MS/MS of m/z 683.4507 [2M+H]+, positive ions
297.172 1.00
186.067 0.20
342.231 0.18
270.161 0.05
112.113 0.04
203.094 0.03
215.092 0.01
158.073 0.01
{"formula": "C19H27N5O", "precursor_ion": "C38H55N10O2+", "groups": "amide, tertiary amine, benzene ring, piperidine", "smiles": "CCC1(N(C)C)CCN(C(=O)Cc2ccc(-n3cnnc3)cc2)CC1", "name": "1-[4-(dimethylamino)-4-ethylpiperidin-1-yl]-2-[4-(4H-1,2,4-triazol-4-yl)phenyl]ethan-1-one", "instrument": "Bruker timsTOF Pro 2", "collision_energy": "60 eV", "ccs": "269.3"}
